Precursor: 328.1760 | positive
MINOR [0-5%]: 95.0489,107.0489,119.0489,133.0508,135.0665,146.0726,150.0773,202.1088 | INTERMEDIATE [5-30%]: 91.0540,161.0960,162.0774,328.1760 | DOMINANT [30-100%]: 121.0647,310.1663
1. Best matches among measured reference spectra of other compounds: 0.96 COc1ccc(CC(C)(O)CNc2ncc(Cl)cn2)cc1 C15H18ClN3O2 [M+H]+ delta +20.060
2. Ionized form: [M+H]+
3. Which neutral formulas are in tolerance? C9H25N7O4S (-0.5 ppm), C12H21F4N5O (+1.5 ppm), C17H21N5O2 (-2.4 ppm), C10H26N5O5P (+4.8 ppm); 14 CHNOPSFCl formulas within 5 ppm
4. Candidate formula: C17H21N5O2
5. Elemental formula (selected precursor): C17H22N5O2+
6. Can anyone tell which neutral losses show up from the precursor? H2O (water) to 310.1663
7. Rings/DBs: 10
8. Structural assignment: COc1ccc(CC(C)(O)CNc2ncnc3c2ncn3C)cc1
9. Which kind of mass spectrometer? Orbitrap ID-X
10. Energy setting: NCE 20/30/60 merged
